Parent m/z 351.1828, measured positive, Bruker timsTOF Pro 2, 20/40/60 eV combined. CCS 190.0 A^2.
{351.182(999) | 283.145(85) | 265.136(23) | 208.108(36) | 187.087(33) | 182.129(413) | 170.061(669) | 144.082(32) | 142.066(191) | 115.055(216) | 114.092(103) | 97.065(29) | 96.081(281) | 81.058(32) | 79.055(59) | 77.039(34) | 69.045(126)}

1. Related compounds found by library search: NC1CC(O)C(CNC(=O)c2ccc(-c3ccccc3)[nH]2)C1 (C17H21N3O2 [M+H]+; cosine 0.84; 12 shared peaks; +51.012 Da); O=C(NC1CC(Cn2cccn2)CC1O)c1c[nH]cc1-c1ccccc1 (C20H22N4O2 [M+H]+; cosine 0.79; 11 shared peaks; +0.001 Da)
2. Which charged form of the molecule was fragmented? [M+H]+
3. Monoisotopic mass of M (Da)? 350.1743
4. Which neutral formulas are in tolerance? C14H27ClF4N2O (+2.1 ppm), C20H22N4O2 (+3.6 ppm), C16H27FO7 (+4.1 ppm), C17H26ClF3N2 (+5.3 ppm), C15H20F2N8 (-6.8 ppm); 43 CHNOPSFCl formulas within 10 ppm
5. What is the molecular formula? C20H22N4O2
6. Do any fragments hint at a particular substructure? 77.039 = phenyl
7. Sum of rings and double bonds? 12
8. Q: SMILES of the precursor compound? O=C(NC1CC(Cn2ccnc2)CC1O)c1[nH]ccc1-c1ccccc1
